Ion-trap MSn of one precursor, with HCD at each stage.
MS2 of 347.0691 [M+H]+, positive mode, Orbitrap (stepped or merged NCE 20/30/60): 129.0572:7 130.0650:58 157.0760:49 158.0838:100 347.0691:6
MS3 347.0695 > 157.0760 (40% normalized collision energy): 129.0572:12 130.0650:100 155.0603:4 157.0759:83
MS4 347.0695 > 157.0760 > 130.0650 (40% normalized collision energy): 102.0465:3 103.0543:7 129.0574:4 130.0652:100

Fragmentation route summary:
C16H15N2O5S+ -(C6H6O5S)-> C10H9N2+ -(CHN)-> C9H8N+
FORMULA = C16H14N2O5S
SMILES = Cc1oc(C(=O)O)cc1S(=O)(=O)N(C)c1cccc2cccnc12
